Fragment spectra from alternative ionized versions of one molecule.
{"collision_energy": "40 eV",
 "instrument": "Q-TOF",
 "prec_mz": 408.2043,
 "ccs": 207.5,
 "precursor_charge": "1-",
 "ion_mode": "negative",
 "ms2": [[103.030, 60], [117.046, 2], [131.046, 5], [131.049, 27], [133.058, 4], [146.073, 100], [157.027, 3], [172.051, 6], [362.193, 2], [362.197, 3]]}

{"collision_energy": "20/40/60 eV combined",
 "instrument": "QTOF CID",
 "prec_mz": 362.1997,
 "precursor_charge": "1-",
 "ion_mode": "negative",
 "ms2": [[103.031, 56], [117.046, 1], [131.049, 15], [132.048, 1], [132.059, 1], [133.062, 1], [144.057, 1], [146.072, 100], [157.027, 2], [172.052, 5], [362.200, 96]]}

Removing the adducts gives 363.2061 from 408.2043 as [M+HCOO]-, 363.2070 from 362.1997 as [M-H]-.
What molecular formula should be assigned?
C21H25N5O
Fragmentation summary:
from the [M+HCOO]- precursor, 172.051 C9H6N3O-; 146.073 C8H8N3-; 103.030 C6H3N2-
Suggested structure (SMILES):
CN(CC(=O)NC1CCN(Cc2ccccc2)CC1)c1ccc(C#N)cn1
Chemical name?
N-(1-benzylpiperidin-4-yl)-2-[(5-cyanopyridin-2-yl)(methyl)amino]acetamide
